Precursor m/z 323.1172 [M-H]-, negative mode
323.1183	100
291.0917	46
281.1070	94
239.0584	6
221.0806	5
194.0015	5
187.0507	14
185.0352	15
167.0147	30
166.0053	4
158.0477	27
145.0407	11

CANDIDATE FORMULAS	C16H21ClN2O3 (+1.3 ppm), C12H22FN2O5P (-1.7 ppm), C14H23ClF2N2S (+1.9 ppm), C11H22Cl2N6O (+3.9 ppm), C11H19ClF2N6O (-9.9 ppm); 48 CHNOPSFCl formulas within 10 ppm
FORMULA	C16H21ClN2O3
FRAGMENTS	291.0917 C15H16ClN2O2-; 281.1070 C14H18ClN2O2-; 185.0352 C10H5N2O2-
SMILES	COCCN(CC1CC1)C(=O)c1cc(NC(C)=O)ccc1Cl
INSTRUMENT	Bruker timsTOF Pro 2
COLLISION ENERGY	40 eV
CCS	176.1
